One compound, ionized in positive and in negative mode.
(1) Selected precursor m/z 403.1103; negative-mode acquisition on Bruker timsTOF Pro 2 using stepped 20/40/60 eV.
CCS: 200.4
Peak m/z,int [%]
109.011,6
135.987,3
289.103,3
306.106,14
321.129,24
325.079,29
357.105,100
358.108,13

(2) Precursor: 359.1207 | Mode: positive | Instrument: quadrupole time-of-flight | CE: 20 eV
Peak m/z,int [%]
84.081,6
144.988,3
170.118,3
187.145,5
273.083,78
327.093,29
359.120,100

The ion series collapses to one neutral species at 358.1121 from 403.1103 as [M+HCOO]-; 358.1134 from 359.1207 as [M+H]+.
From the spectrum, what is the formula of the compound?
C16H23ClN2O3S
Main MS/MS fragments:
from the [M+HCOO]- precursor, 357.105 C16H22ClN2O3S-; 325.079 C15H18ClN2O2S-; 321.129 C16H21N2O3S-; 109.011 C6H5S-
Enter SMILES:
COCCC(=O)N1CCC(NC(=O)C(C)c2ccc(Cl)s2)CC1
